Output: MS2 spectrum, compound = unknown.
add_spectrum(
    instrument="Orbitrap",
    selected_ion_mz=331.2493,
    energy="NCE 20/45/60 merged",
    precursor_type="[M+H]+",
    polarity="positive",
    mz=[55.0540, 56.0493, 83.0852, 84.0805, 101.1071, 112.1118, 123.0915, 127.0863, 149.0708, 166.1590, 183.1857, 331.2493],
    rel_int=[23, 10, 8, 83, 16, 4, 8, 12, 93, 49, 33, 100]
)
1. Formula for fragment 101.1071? C5H13N2+
2. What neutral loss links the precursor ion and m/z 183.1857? C8H8N2O
3. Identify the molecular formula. C19H30N4O
4. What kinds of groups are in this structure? tertiary amine; urea; pyridine; pyrrolidine
5. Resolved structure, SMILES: Cc1ccc(NC(=O)NCC2CCCN2C2CCCCC2)c(C)n1
